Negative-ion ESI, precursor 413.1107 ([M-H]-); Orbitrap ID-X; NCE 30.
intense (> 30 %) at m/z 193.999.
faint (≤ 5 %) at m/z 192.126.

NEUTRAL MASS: 414.1183
FORMULA: C17H18ClF3N6O
SMILES: CN1CCN(c2ncc(NC(=O)Nc3ccc(Cl)c(C(F)(F)F)c3)cn2)CC1
